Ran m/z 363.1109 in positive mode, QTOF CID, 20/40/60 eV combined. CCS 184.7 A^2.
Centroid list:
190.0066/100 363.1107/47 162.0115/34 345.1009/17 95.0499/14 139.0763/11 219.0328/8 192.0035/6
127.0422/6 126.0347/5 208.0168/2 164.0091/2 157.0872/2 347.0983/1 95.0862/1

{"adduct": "[M+H]+", "formula": "C18H19ClN2O4", "groups": "carboxylic acid, amide, benzene ring, pyridine, aryl chloride", "smiles": "C1CC(C(CNC(=O)c2ccc(Cl)c3cccnc23)C(=O)O)CCO1"}
